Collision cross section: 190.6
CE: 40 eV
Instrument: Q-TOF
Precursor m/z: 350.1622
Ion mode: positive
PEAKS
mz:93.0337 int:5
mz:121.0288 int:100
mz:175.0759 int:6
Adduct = [M+H]+
Neutral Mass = 349.1539
Precursor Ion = C19H20N5O2+
Fragments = 175.0759 C11H11O2+; 121.0288 C7H5O2+; 93.0337 C6H5O+
Formula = C19H19N5O2
Groups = amide; benzene ring; pyrazole
Name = 4-(cyclopropylmethoxy)-N-[1-(6-methylpyridazin-3-yl)-1H-pyrazol-5-yl]benzamide
Smiles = Cc1ccc(-n2nccc2NC(=O)c2ccc(OCC3CC3)cc2)nn1
